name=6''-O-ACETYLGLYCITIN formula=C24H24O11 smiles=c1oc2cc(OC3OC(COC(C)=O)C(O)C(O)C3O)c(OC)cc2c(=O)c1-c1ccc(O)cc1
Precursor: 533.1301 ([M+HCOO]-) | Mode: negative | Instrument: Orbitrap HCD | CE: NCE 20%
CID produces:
283.0606 999 C16H11O5-
487.1237 893 C24H23O11-
44.9979 32 CHO2-
